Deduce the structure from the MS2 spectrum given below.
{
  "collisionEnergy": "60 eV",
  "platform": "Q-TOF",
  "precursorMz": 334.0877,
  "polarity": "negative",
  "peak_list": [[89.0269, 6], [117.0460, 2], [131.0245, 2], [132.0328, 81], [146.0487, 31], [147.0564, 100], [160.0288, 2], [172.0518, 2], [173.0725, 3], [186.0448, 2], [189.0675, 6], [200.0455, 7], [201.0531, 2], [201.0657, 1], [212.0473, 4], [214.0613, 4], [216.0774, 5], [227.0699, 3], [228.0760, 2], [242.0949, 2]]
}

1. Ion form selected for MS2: [M-H]-
2. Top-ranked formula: C15H17N3O4S
3. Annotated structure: Cn1c(=O)[nH]c2ccc(C(=O)NC3(C(=O)O)CCSCC3)cc21
